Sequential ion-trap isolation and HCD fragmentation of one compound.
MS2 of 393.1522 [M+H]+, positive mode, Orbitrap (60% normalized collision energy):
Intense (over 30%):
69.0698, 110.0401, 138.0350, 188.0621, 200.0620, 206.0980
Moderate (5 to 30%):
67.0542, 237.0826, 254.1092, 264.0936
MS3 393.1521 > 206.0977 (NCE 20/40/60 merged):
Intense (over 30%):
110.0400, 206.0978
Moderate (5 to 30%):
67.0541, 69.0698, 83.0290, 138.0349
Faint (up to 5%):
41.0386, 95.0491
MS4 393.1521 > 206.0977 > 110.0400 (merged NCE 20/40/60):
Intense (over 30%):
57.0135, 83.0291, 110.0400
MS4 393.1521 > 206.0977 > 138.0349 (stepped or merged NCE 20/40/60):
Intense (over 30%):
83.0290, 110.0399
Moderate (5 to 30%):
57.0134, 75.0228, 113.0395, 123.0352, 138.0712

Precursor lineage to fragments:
C22H19F2N4O+ -(C10H6FN3)-> C12H13FNO+ -(C6H8O)-> C6H5FN+
C22H19F2N4O+ -(C10H6FN3)-> C12H13FNO+ -(C5H8)-> C7H5FNO+
FORMULA	C22H18F2N4O
SMILES	N#Cc1cnc2ccc(F)cc2c1N1CCC(C(=O)Nc2ccc(F)cc2)CC1
